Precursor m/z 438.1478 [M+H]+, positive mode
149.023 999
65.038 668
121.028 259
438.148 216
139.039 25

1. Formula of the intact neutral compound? C23H23N3O4S
2. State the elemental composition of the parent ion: C23H24N3O4S+
3. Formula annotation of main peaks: 149.023 C8H5O3+; 121.028 C7H5O2+; 65.038 C5H5+
4. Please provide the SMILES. n1nc(C2CCN(C(=O)c3ccc4c(c3)OCO4)CC2)sc1Cc1ccc(OC)cc1
5. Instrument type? Orbitrap ID-X, MSn scans merged into one pseudo-MS2
6. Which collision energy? stepped or merged NCE 20/30/40/60
